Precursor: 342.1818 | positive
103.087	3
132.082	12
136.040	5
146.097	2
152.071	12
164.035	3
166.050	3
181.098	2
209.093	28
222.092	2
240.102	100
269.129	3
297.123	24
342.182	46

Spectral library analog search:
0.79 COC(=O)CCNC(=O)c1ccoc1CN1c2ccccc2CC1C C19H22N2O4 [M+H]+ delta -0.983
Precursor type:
[M+H]+
Candidate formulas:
C19H23N3O3 (+1.7 ppm), C10H28N7O2PS (-5.2 ppm), C15H19N9O (+9.6 ppm); 40 CHNOPSFCl formulas within 10 ppm
What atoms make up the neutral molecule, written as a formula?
C19H23N3O3
Assign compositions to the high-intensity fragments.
297.123 C17H17N2O3+; 240.102 C15H14NO2+; 209.093 C10H13N2O3+
Characteristic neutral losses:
C2H7N (dimethylamine or ethylamine) to 297.123
What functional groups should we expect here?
amide, aniline nitrogen, benzene ring, furan
In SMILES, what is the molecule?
CCNC(=O)CNC(=O)c1ccoc1CN1c2ccccc2CC1C
MS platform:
Bruker timsTOF Pro 2
Collision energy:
20 eV
CCS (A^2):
184.1
